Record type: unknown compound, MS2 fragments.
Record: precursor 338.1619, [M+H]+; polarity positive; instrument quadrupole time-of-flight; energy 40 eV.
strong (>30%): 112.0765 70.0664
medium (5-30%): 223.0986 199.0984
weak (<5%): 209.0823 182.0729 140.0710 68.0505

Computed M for [M+H]+: 338.1619 - 1.0073 = 337.1546
Got 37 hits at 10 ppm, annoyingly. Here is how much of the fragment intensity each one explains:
C18H19N5O2 +2.2 ppm, 100%
C16H24N3O3P -2.7 ppm, 100%
C14H24FNO7 +2.8 ppm, 100%
C17H24ClN3O2 -3.2 ppm, 100%
Result: C18H19N5O2 (+2.2 ppm, RDBE 12). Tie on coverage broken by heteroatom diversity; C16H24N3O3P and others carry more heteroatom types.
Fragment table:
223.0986 C13H11N4+, loss of C5H9NO2
199.0984 C11H11N4+, loss of C7H9NO2
140.0710 C7H10NO2+, loss of C11H10N4
112.0765 C6H10NO+, loss of C12H10N4O
70.0664 C4H8N+, loss of C14H12N4O2; pyrrolinium (proline/pyrrolidine immonium)
Solution: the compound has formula C18H19N5O2 and SMILES CC(=O)N1CCCC1C(=O)Nc1cc(C)n(-c2cccc(C#N)c2)n1.
